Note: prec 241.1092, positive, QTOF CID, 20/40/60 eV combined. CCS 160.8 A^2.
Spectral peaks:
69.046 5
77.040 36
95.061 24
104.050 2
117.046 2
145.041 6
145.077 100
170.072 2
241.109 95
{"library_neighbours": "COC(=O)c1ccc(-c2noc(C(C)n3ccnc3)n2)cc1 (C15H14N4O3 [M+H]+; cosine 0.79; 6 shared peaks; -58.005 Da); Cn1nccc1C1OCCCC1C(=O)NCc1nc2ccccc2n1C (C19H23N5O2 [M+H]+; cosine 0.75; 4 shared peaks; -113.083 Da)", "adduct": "[M+H]+", "formula": "C13H12N4O", "fragments": "145.077 C9H9N2+; 95.061 C5H7N2+; 77.040 C6H5+", "smiles": "CC(c1nc(-c2ccccc2)no1)n1ccnc1"}
